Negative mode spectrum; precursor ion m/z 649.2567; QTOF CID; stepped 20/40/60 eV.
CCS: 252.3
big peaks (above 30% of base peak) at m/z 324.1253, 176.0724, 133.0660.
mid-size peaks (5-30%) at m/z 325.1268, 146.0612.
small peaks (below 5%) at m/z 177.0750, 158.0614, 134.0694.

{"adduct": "[2M-H]-", "neutral_mass": "325.1314", "formula": "C19H19NO4", "precursor_ion": "C38H37N2O8-", "fragments": "324.1253 C19H18NO4-, 176.0724 C10H10NO2-, 133.0660 C9H9O-", "rdbe": "11", "smiles": "c1cccc2c1OCC(C(=O)NCC(C(=O)O)c1ccccc1)C2"}
